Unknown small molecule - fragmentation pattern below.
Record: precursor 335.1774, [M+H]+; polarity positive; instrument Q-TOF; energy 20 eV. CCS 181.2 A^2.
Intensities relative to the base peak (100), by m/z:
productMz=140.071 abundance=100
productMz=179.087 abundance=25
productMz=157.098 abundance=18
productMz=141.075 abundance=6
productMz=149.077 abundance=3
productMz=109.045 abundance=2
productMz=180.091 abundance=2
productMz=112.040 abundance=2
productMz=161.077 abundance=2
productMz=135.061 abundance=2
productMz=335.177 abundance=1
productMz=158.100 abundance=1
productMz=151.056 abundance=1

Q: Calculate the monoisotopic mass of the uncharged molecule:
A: 334.1693
Q: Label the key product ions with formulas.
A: 179.087 C11H12FO+; 157.098 C7H13N2O2+; 140.071 C7H10NO2+
Q: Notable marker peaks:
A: 109.045 = fluorobenzyl
Q: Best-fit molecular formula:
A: C18H23FN2O3
Q: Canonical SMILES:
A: CN(C)C(=O)C1CC1C(=O)NC1(c2ccc(F)cc2)CCOCC1
